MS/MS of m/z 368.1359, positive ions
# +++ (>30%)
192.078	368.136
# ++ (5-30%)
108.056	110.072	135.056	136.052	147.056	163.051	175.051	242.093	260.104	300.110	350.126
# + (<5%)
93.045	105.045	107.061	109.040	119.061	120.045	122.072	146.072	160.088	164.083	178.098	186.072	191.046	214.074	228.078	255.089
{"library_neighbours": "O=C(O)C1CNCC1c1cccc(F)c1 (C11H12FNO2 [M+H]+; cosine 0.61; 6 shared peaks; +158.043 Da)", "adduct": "[M+H]+", "candidate_formulas": "C18H17N5O4 (+1.6 ppm), C9H24Cl2FN7O3 (-4.2 ppm), C11H22FN7O2S2 (+7.0 ppm); 89 CHNOPSFCl formulas within 10 ppm", "formula": "C18H17N5O4", "fragments": "350.126 C18H16N5O3+; 192.078 C9H10N3O2+; 175.051 C9H7N2O2+; 147.056 C8H7N2O+; 136.052 C6H6N3O+", "rdbe": "13", "groups": "amide; pyridine; furan", "smiles": "O=C(CCc1nc(-c2ccoc2)no1)Nc1ccc(NC(=O)C2CC2)nc1", "instrument": "Bruker timsTOF Pro 2", "collision_energy": "20/40/60 eV combined", "ccs": "191.6"}
